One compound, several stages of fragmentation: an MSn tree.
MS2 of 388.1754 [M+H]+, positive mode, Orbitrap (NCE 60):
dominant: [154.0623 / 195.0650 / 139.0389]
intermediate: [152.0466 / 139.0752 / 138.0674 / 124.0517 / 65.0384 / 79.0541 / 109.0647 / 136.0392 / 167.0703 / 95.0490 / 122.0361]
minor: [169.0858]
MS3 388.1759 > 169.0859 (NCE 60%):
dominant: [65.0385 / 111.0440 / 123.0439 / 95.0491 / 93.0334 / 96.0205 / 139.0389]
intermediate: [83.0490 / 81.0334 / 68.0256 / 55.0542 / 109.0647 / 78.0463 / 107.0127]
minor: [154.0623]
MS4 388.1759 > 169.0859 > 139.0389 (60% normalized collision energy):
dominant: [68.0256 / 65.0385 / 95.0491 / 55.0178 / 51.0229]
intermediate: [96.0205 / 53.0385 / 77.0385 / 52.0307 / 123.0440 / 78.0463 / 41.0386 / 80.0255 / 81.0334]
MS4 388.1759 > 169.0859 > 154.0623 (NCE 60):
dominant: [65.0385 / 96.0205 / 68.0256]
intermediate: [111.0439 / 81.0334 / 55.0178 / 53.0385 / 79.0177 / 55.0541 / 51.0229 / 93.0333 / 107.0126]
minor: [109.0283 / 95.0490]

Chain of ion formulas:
C21H26NO6+ -(C12H13NO3)-> C9H13O3+ -(C2H6)-> C7H7O3+
C21H26NO6+ -(C12H13NO3)-> C9H13O3+ -(CH3)-> C8H10O3+
Q: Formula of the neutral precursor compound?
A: C21H25NO6
Q: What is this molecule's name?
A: Isobutyl 4-(3,4,5-trimethoxybenzamido)benzoate
Q: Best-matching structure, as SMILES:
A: COc1cc(C(=O)Nc2ccc(C(=O)OCC(C)C)cc2)cc(OC)c1OC
